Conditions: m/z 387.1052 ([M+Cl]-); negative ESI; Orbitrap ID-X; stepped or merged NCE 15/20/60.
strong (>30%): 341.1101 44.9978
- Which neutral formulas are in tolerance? C19H20N4OS (0.0 ppm), C9H18F2N10OS (+1.2 ppm), C13H23Cl2FN6 (+3.6 ppm); 41 CHNOPSFCl formulas within 5 ppm
- What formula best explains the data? C19H20N4OS
